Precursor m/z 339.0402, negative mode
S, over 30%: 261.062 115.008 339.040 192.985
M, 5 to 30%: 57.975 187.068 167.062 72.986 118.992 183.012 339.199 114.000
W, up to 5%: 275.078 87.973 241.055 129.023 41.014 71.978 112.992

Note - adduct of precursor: [M-H]-. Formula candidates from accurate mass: C10H14F2N4O3S2 (-0.2 ppm), C14H9N6O3P (+0.3 ppm), C11H14ClFN2O7 (+0.4 ppm), C14H13ClF4O3 (-4.3 ppm); 65 CHNOPSFCl formulas within 5 ppm. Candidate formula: C10H14F2N4O3S2. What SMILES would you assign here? CS(=O)(=O)Nc1nnc(NC(=O)C2CCCC(F)(F)C2)s1. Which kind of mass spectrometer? Orbitrap ID-X. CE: stepped or merged NCE 20/30/45/60.
